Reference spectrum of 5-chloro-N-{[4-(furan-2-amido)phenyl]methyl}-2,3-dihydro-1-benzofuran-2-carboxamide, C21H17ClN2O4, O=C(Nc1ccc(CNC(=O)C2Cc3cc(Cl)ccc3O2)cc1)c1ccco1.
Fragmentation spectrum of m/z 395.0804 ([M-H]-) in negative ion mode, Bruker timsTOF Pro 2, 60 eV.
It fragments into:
153.011(999) C8H6ClO-
178.007(251) C9H5ClNO-
196.018(65) C9H7ClNO2-
